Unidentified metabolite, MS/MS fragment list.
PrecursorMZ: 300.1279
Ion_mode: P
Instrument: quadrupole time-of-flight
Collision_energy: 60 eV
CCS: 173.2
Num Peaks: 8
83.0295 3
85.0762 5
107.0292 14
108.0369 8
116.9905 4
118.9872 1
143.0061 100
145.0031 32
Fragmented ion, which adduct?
[M+H]+
Molecular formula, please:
C14H19ClFN3O
2D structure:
NCCC(=O)N1CCN(Cc2c(F)cccc2Cl)CC1
